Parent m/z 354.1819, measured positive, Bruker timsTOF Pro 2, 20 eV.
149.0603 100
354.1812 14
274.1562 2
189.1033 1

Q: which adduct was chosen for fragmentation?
[M+H]+
Neutral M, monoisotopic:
353.1739
Formula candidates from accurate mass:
C20H23N3O3 (+1.9 ppm), C8H23F4N9S (+3.7 ppm), C15H24ClN7O (+4.4 ppm), C10H21F6N7 (-4.6 ppm), C16H19N9O (+9.5 ppm); 46 CHNOPSFCl formulas within 10 ppm
Empirical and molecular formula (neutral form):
C20H23N3O3
How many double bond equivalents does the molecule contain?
11
Structure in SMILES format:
CN1C(=O)CC(CNCc2cccc3c2OCCO3)C1c1ccncc1
